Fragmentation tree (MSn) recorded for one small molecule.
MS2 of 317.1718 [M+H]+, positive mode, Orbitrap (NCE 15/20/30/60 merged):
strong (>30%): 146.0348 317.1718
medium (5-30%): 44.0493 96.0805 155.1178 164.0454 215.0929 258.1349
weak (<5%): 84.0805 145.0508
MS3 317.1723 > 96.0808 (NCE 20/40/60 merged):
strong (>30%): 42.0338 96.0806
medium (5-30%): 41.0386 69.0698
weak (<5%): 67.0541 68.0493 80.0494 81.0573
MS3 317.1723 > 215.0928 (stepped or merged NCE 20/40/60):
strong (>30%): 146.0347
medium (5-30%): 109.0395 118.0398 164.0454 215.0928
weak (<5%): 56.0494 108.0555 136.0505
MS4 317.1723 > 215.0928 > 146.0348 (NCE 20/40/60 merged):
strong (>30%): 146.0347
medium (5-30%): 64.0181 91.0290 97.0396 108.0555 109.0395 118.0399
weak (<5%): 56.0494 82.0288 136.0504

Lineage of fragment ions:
C15H21N6O2+ -(C9H11N5O2)-> C6H10N+
C15H21N6O2+ -(C4H10N2O)-> C11H11N4O+ -(C4H7N)-> C7H4N3O+
formula	C15H20N6O2
smiles	CNC(=O)CN1CCC(NC(=O)c2cnn3cccnc23)CC1
